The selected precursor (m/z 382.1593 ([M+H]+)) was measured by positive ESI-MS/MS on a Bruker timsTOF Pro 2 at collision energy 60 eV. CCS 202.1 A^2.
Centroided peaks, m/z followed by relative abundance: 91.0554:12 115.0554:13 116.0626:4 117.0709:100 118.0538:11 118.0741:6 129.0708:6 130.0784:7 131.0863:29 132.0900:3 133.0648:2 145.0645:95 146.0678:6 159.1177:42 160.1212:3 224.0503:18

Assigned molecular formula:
C21H23N3O2S
Molecular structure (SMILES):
CC(Nc1ncnc2ccc(S(C)(=O)=O)cc12)c1ccc2c(c1)CCCC2
